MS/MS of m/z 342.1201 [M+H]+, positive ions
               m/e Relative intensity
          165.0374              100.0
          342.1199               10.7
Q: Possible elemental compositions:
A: C16H23NO3S2 (+2.6 ppm), C19H14F3N3 (-3.4 ppm), C13H25Cl2N3OS (+9.6 ppm); 61 CHNOPSFCl formulas within 10 ppm
Q: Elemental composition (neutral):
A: C16H23NO3S2
Q: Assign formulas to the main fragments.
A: 165.0374 C9H9OS+
Q: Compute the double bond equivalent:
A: 6
Q: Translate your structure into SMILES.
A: CS(=O)(=O)CC1CCCCN1C(=O)c1csc2c1CCCC2
Q: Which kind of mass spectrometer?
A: Bruker timsTOF Pro 2
Q: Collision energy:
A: 20 eV
Q: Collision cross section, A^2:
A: 176.0
